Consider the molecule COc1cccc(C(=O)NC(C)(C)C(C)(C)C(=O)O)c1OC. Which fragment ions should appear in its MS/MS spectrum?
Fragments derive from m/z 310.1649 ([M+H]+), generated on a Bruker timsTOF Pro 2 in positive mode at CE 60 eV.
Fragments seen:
77.039; 26% / 79.055; 3% / 92.026; 9% / 93.034; 4% / 94.042; 6% / 104.026; 3% / 107.013; 6% / 109.065; 3% / 119.013; 4% / 120.021; 7% / 121.029; 61% / 122.037; 100% / 149.024; 5% / 150.032; 17% / 165.055; 32%
Collision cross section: 169.9
